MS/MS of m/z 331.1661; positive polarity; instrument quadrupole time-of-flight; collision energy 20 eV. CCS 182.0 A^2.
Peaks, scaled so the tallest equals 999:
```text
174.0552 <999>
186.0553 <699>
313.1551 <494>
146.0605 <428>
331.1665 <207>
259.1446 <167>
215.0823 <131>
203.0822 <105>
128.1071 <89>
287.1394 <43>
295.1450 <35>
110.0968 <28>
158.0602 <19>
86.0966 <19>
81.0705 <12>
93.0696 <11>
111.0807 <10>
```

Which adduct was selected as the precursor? [M+H]+. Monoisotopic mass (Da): 330.1580. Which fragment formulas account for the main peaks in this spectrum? 313.1551 C18H21N2O3+; 259.1446 C15H19N2O2+; 186.0553 C11H8NO2+; 174.0552 C10H8NO2+; 146.0605 C9H8NO+. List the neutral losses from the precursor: H2O (water) to 313.1551. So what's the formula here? C18H22N2O4. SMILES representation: Cc1ccc(-c2ocnc2C(=O)NCC(O)C2CCOCC2)cc1.
